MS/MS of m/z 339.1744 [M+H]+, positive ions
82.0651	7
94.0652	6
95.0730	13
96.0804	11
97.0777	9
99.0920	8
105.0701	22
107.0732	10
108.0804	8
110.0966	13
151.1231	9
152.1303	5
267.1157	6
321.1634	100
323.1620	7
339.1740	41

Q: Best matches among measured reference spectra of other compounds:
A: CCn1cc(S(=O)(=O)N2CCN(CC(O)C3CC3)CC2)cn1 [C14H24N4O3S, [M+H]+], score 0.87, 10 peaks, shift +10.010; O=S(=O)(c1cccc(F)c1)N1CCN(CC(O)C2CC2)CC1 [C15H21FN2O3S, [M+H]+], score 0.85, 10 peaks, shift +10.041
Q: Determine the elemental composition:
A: C17H26N2O3S
Q: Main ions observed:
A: 321.1634 C17H25N2O2S+, 151.1231 C9H15N2+, 110.0966 C7H12N+, 107.0732 C7H9N+, 105.0701 C8H9+, 97.0777 C5H9N2+, 96.0804 C6H10N+, 95.0730 C6H9N+
Q: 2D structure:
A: O=S(=O)(CCc1ccccc1)N1CCN(CC(O)C2CC2)CC1
Q: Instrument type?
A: Bruker timsTOF Pro 2
Q: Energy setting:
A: stepped 20/40/60 eV
Q: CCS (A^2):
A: 182.3
